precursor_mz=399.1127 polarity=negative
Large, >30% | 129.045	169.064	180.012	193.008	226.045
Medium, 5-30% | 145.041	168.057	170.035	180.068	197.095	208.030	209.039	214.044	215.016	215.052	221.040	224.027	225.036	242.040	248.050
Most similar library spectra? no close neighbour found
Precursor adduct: [M-H]-
What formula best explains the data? C19H20N4O4S
Notes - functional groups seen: amide; sulfone; benzene ring; pyrrolidine; furan; pyrimidine
Please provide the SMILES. S(C)(=O)(=O)c1ccc2ncnc(N3CCCC3C(=O)NCc3ccco3)c2c1
MS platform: Bruker timsTOF Pro 2
Energy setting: 60 eV
CCS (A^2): 197.9
